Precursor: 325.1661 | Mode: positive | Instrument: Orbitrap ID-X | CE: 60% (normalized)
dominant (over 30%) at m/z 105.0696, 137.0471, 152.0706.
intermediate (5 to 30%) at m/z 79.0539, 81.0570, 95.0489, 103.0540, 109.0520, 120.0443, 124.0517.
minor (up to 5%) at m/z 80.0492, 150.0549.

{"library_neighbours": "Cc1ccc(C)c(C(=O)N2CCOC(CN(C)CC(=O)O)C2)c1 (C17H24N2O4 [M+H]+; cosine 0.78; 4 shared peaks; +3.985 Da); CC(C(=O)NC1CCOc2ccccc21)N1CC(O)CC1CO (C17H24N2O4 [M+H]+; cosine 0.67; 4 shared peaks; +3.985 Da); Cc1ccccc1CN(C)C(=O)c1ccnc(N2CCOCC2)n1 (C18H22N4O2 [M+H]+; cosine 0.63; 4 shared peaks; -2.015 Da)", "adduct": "[M+H]+", "formula": "C18H20N4O2", "fragments": "152.0706 C8H10NO2+, 105.0696 C8H9+, 79.0539 C6H7+", "smiles": "COc1cc(CNn2cnnc2)ccc1OCCc1ccccc1"}
